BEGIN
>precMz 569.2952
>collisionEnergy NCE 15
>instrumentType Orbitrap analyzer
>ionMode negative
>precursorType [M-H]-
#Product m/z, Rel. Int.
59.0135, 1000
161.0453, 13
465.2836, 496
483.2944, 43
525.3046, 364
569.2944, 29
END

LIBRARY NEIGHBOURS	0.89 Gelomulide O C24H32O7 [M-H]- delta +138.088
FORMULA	C29H46O11
RDBE	7
CLASS	Prenol lipids / Terpene glycosides
GROUPS	carboxylic acid; ester; alcohol; glycoside
SMILES	C=C1C(OC2OC(CO)C(O)C(O)C2O)CC2C(C)(C)C(O)CCC2(C)C1CCC(C)=CCOC(=O)CC(=O)O
